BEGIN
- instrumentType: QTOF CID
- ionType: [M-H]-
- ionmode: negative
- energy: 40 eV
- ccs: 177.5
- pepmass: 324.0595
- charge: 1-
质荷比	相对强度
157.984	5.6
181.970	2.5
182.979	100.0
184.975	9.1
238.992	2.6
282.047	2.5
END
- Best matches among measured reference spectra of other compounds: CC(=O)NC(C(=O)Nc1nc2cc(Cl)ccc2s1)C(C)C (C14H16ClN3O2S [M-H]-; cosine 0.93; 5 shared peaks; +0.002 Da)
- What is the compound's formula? C14H16ClN3O2S
- Which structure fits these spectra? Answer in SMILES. CC(=O)NC(C(=O)Nc1nc2ccc(Cl)cc2s1)C(C)C
